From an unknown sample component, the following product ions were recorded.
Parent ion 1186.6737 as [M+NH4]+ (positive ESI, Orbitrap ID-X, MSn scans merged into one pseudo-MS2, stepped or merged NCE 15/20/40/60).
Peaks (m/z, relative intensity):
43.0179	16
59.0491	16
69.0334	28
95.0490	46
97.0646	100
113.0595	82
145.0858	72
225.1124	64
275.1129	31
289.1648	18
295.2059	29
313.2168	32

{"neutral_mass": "1168.6393", "precursor_ion": "C60H100NO22+", "fragments": "313.2168 C21H29O2+; 275.1129 C12H19O7+; 113.0595 C6H9O2+; 97.0646 C6H9O+; 95.0490 C6H7O+; 69.0334 C4H5O+; 59.0491 C3H7O+; 43.0179 C2H3O+", "formula": "C60H96O22", "rdbe": "13", "class": "Lipids and lipid-like molecules > Steroids and steroid derivatives", "np_class": "Terpenoids > Steroids > Pregnane steroids", "groups": "ester, ketone, alcohol, methoxy, glycoside, steroid-type tetracycle", "smiles": "CC=C(C)C(=O)OC1CC2C(CC=C3CC(OC4CC(OC)C(OC5CC(OC)C(OC6CC(OC)C(OC7CC(OC)C(OC8OC(CO)C(O)C(O)C8O)C(C)O7)C(C)O6)C(C)O5)C(C)O4)CCC32C)C2(O)CCC(C(C)=O)C12C", "name": "Hoodigoside I", "reported_from": "Hoodia gordonii"}
